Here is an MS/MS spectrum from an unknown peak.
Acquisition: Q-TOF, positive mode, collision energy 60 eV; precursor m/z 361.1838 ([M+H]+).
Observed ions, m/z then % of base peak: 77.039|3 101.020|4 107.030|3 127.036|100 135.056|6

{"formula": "C19H22F2N4O", "name": "5-cyclopropyl-N-{1-[(3,4-difluorophenyl)methyl]piperidin-4-yl}-1H-pyrazole-3-carboxamide", "smiles": "O=C(NC1CCN(Cc2ccc(F)c(F)c2)CC1)c1cc(C2CC2)[nH]n1"}
